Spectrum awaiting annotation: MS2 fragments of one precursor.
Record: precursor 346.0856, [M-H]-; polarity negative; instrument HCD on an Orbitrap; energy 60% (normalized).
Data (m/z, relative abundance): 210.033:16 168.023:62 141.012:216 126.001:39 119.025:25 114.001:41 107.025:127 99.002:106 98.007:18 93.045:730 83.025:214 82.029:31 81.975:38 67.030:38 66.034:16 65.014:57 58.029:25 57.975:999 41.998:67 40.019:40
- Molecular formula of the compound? C16H17N3O4S
- Structural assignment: COc1ccc2c(c1)OCCN(C(=O)c1csc(NC(C)=O)n1)C2
